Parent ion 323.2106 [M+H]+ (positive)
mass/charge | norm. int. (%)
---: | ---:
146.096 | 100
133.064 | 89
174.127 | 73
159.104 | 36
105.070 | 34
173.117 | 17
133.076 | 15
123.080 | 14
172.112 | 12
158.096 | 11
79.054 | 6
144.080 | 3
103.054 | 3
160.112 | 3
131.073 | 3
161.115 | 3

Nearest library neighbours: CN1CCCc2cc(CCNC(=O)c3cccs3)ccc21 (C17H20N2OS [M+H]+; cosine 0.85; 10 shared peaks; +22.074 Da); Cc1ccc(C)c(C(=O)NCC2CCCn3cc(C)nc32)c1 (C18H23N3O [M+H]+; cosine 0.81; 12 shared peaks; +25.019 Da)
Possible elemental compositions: C14H23FN8 (+1.1 ppm), C11H24F2N8O (-2.5 ppm), C14H31N2O4P (+3.7 ppm), C21H26N2O (-3.7 ppm); 8 CHNOPSFCl formulas within 5 ppm
What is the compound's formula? C21H26N2O
Substructures: amide; aniline nitrogen; benzene ring
Putative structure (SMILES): Cc1ccc(C(=O)NCCc2ccc3c(c2)CCCN3C)cc1C
MS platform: Orbitrap ID-X
CE: NCE 60
